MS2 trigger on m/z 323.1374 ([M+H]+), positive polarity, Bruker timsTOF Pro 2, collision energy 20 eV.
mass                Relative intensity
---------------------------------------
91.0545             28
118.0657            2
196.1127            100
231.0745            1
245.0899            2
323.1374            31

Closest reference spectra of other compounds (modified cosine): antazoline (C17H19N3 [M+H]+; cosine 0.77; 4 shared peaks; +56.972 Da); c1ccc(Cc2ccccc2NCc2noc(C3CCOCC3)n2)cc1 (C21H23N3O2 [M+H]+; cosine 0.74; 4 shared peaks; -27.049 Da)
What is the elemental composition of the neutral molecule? C17H17F3N2O
Main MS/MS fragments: 91.0545 C7H7+
The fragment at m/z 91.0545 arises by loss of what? C10H11F3N2O
Give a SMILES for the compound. C(c1ccccc1)c1ccccc1NCC(=O)NCC(F)(F)F
